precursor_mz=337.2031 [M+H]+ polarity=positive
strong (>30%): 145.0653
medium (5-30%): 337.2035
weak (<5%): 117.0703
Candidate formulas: C20H24N4O (+2.4 ppm), C16H32O5S (-3.6 ppm), C15H24F4N4 (+6.3 ppm), C18H34Cl2O (-8.5 ppm); 25 CHNOPSFCl formulas within 10 ppm. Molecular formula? C20H24N4O. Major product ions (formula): 145.0653 C10H9O+. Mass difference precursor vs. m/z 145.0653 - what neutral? C10H16N4. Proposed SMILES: Cc1ccc(N2CCCC(NCC3=Cc4ccccc4OC3)C2)nn1. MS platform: Bruker timsTOF Pro 2. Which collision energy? 20 eV. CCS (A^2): 175.7.
